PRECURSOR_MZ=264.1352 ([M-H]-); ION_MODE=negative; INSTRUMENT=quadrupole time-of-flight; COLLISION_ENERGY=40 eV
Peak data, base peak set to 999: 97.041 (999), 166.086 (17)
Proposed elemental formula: C13H19N3O3. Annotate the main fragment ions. 97.041 C4H5N2O-. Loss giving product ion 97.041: C9H13NO2. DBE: 6. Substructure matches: alcohol, urea. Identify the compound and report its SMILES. Cc1cc(NC(=O)NCC2(O)CC3CCC2C3)on1.
